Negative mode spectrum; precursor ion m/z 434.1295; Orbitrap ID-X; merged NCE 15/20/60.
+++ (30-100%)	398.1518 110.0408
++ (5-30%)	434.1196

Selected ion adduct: [M+Cl]-. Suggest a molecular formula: C22H18FN7. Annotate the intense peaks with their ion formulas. 398.1518 C22H17FN7-; 110.0408 C6H5FN-. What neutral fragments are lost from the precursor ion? ClH (hydrogen chloride) to 398.1518. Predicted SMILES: Cc1cccc(-c2[nH]c(CNc3ccccc3F)nc2-c2ccc3ncnn3c2)n1. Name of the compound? vactosertib.
